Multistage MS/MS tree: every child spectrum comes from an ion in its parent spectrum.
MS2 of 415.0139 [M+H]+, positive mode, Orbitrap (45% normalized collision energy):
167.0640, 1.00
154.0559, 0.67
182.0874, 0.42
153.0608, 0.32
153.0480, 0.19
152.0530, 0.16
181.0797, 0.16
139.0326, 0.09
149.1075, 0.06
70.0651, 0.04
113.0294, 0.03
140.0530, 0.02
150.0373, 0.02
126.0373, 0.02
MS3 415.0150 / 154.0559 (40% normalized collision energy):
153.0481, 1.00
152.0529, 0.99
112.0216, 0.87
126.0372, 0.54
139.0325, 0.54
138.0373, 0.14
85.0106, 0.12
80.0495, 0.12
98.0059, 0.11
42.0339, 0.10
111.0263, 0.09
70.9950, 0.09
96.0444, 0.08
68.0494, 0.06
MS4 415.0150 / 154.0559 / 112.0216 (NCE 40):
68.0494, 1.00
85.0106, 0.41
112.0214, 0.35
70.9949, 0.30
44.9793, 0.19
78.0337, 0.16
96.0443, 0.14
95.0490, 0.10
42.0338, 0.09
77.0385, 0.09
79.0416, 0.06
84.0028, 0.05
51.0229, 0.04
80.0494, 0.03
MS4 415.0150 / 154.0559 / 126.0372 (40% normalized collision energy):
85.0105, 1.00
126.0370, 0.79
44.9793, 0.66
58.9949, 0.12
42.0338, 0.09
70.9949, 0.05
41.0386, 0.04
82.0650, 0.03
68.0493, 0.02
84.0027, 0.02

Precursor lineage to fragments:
C16H20BrN2O2S2+, minus C9H10BrO2S gives C7H10N2S+, minus C2H4N gives C5H6NS+
C16H20BrN2O2S2+, minus C9H10BrO2S gives C7H10N2S+, minus CH2N gives C6H8NS+
Question: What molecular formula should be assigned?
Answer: C16H19BrN2O2S2
Question: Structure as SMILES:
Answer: Cc1ccc(Br)c(S(=O)(=O)N(C)C2CCCc3nc(C)sc32)c1
